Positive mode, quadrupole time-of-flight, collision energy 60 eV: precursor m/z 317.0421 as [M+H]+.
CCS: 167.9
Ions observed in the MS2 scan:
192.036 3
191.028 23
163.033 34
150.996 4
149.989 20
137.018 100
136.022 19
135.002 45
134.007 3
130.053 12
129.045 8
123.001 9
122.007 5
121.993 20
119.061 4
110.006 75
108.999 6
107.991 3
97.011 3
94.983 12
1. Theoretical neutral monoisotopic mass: 316.0340
2. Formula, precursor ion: C15H13N2O2S2+
3. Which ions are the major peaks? 137.018 C6H5N2S+; 135.002 C6H3N2S+; 110.006 C5H4NS+
4. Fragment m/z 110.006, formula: C5H4NS+
5. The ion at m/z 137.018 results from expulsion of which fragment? C9H8O2S
6. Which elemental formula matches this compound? C15H12N2O2S2
7. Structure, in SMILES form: N#Cc1ccsc1N1CCC(Sc2ccccc2O)C1=O
8. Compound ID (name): 2-{3-[(2-hydroxyphenyl)sulfanyl]-2-oxopyrrolidin-1-yl}thiophene-3-carbonitrile
